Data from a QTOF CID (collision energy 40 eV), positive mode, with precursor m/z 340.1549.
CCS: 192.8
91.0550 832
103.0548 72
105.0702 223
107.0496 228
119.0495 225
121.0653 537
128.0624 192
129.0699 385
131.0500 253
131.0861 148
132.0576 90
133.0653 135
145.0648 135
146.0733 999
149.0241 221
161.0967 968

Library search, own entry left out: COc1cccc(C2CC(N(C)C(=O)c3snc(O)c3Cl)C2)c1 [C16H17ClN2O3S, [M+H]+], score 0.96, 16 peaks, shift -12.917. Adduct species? [M+H]+. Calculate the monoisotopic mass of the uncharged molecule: 339.1471. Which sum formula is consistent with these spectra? C20H21NO4. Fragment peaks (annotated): 161.0967 C11H13O+, 146.0733 C10H10O+, 131.0500 C9H7O+, 129.0699 C10H9+, 121.0653 C8H9O+, 119.0495 C8H7O+, 107.0496 C7H7O+, 91.0550 C7H7+. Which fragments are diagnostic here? 91.0550 = benzyl/tropylium. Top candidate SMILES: COc1cccc(C2CC(N(C)C(=O)c3ccc(C(=O)O)cc3)C2)c1.
